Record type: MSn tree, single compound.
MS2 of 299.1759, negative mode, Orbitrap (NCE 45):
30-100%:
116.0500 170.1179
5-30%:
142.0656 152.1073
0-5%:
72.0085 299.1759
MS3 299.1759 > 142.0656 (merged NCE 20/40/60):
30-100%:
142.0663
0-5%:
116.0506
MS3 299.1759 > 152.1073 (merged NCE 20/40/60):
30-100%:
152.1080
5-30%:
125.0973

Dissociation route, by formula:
C18H23N2O2- -(C8H15NO2)-> C10H8N-
C18H23N2O2- -(C9H9NO)-> C9H14NO-
1. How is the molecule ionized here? [M-H]-
2. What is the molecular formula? C18H24N2O2
3. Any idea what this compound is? N-(cyclohexylmethyl)tryptophan
4. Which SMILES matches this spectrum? O=C(O)C(Cc1c[nH]c2ccccc12)NCC1CCCCC1
